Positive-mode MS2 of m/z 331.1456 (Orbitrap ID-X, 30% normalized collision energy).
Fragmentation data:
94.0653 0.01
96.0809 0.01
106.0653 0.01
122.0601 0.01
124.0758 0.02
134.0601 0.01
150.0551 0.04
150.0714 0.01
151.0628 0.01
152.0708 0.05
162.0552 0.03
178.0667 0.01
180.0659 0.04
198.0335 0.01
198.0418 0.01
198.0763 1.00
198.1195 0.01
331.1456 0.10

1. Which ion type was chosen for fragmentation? [M+H]+
2. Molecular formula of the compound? C18H19FN2O3
3. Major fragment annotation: 180.0659 C9H10NO3+; 162.0552 C9H8NO2+; 152.0708 C8H10NO2+; 150.0551 C8H8NO2+
4. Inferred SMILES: O=C(c1coc(C2CCOCC2)n1)N1CCCc2ccc(F)cc21
